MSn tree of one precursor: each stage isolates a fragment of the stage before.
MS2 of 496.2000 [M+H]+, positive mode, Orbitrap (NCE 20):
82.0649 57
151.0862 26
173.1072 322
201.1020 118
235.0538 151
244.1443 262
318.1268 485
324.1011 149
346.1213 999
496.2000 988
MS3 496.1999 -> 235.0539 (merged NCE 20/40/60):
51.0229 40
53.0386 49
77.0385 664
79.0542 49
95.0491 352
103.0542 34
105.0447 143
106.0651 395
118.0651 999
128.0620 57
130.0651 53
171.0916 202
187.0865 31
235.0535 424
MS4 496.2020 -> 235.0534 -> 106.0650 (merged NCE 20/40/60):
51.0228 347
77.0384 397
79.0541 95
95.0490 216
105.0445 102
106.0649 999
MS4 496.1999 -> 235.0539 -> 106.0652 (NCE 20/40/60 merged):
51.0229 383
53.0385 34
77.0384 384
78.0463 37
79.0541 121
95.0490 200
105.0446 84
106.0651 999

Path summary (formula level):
C25H30N5O4S+ -(C14H19N3O2)-> C11H11N2O2S+ -(C4H3NO2S)-> C7H8N+
C25H30N5O4S+ -(C14H19N3O2)-> C11H11N2O2S+ -(C4H3NO2S)-> C7H8N+
Formula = C25H29N5O4S
Smiles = CC(=O)Nc1ccc(NC(=O)C2CCN(S(=O)(=O)c3c(C)nn(-c4ccccc4)c3C)CC2)cc1
Name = 1-[(3,5-DIMETHYL-1-PHENYL-1H-PYRAZOL-4-YL)SULFONYL]-N-(4-ACETAMIDOPHENYL)PIPERIDINE-4-CARBOXAMIDE
